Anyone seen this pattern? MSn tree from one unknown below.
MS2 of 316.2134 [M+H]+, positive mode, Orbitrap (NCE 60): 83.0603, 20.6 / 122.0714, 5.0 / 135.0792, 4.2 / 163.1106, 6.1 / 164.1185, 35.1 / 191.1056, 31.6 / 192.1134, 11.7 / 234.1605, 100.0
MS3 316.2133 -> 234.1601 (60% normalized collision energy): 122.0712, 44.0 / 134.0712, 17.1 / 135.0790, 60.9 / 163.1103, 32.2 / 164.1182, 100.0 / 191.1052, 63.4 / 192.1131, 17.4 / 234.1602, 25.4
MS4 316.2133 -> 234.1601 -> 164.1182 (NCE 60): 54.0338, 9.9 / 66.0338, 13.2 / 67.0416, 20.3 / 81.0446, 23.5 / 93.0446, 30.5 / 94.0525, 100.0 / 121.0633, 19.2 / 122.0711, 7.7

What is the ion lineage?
C17H26N5O+ -(C4H6N2)-> C13H20N3O+ -(C4H6O)-> C9H14N3+
Formula: C17H25N5O
Smiles: CC(C)Cc1cc(N2CCC(O)(c3nccn3C)CC2)ncn1
